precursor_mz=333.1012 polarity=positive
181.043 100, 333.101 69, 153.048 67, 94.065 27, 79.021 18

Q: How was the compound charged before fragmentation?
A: [M+Na]+
Q: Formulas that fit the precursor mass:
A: C12H23ClN2O3S (+0.6 ppm), C13H18F4N2S (-2.3 ppm), C15H16F2N2O3 (-3.0 ppm), C13H16ClFN6 (+3.5 ppm); 24 CHNOPSFCl formulas within 5 ppm
Q: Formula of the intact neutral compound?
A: C15H16F2N2O3
Q: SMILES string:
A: CCCNc1c(F)cc2c(=O)c(C(=O)O)cn(CC)c2c1F
Q: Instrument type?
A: Orbitrap ID-X
Q: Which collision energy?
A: merged NCE 20/30/60
